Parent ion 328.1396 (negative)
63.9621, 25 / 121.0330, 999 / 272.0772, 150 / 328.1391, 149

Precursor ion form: [M-H]-. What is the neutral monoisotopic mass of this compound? 329.1461. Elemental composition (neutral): C16H24FNO3S. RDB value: 5. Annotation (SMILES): CC(C)(C(=O)NCCS(=O)(=O)C(C)(C)C)c1ccc(F)cc1. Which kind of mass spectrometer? Bruker timsTOF Pro 2. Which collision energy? 20 eV. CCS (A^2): 176.7.
